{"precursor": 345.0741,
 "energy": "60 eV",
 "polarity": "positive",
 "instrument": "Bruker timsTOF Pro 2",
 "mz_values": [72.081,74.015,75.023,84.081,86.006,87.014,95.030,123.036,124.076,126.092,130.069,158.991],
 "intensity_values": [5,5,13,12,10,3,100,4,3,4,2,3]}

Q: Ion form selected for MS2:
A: [M+H]+
Q: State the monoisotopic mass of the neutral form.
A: 344.0665
Q: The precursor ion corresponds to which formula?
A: C14H18FN2O3S2+
Q: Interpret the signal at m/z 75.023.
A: C6H3+
Q: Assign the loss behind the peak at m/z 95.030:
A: C8H14N2O3S2
Q: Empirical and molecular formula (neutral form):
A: C14H17FN2O3S2
Q: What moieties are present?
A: amide, sulfonamide, thioether, benzene ring, pyrrolidine, aryl fluoride
Q: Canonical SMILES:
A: O=C(C1CSCN1S(=O)(=O)c1ccc(F)cc1)N1CCCC1
